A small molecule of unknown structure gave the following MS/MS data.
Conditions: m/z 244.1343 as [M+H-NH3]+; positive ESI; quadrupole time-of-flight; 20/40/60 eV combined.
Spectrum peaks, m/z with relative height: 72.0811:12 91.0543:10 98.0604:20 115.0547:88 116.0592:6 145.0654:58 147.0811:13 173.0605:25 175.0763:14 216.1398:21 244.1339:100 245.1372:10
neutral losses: CO (carbon monoxide) to 216.1398; C4H9N (pyrrolidine) to 173.0605
formula: C15H20N2O2
smiles: COc1cccc2c1CCC2(N)C(=O)N1CCCC1
name: 4-methoxy-1-(pyrrolidine-1-carbonyl)-2,3-dihydro-1H-inden-1-amine
